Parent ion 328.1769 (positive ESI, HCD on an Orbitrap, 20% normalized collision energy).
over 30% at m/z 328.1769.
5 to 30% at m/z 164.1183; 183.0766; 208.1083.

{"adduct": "[M+H]+", "neutral_mass": "327.1695", "formula": "C17H21N5O2", "fragments": "208.1083 C10H14N3O2+; 164.1183 C9H14N3+", "smiles": "Cc1nn(C)c(=O)c(C(=O)N2CCN(c3ccccn3)CC2)c1C"}
